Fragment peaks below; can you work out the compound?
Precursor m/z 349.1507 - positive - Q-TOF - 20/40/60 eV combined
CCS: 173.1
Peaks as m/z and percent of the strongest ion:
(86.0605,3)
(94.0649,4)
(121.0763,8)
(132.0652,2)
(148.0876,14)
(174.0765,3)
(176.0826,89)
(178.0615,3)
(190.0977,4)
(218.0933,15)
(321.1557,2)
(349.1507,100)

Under [M+H]+, neutral M equals 349.1507 - 1.0073 = 348.1434 Da.
Accurate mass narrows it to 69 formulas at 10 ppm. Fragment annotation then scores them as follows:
C16H20N4O5 +0.2 ppm, 100%
C10H21N8O4P +3.1 ppm, 100%
C17H16N8O -3.7 ppm, 99%
C14H25N2O6P -4.6 ppm, 100%
C15H25ClN2O5 -5.1 ppm, 100%
Equal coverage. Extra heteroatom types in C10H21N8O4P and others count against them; C16H20N4O5 stands (+0.2 ppm, RDBE 9).
Going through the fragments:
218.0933 C11H12N3O2+, loss of C5H9NO3
190.0977 C10H12N3O+, loss of C6H9NO4
176.0826 C9H10N3O+, loss of C7H11NO4
174.0765 C7H12NO4+, loss of C9H9N3O
148.0876 C8H10N3+, loss of C8H11NO5
94.0649 C6H8N+, loss of C10H13N3O5
86.0605 C4H8NO+, loss of C12H13N3O4
Fragment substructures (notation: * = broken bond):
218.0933 *C(=O)CCc1c(C)nc2cc(O)nn2c1C
190.0977 *CCc1c(C)nc2cc(O)nn2c1C
176.0826 *Cc1c(C)nc2cc(O)nn2c1C
174.0765 *CC(=O)N1CCOC(C(=O)O)C1
Structure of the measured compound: 4-(3-{2-hydroxy-5,7-dimethylpyrazolo[1,5-a]pyrimidin-6-yl}propanoyl)morpholine-2-carboxylic acid, C16H20N4O5, C1COC(C(=O)O)CN1C(=O)CCc1c(C)nc2cc(O)nn2c1C.
